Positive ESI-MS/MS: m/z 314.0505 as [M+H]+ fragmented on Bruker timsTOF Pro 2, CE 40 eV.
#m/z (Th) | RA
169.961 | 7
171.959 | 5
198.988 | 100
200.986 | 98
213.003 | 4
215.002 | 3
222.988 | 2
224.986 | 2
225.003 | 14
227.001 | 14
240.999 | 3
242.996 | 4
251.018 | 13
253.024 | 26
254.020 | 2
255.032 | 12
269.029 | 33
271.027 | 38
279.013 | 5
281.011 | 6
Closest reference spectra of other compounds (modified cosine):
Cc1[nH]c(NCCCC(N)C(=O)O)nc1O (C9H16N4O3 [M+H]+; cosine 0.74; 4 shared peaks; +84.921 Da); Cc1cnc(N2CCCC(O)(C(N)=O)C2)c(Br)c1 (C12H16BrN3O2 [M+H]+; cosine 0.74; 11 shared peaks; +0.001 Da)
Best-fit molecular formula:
C12H16BrN3O2
What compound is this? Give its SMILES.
Cc1cc(Br)cnc1N1CCCC(O)(C(N)=O)C1
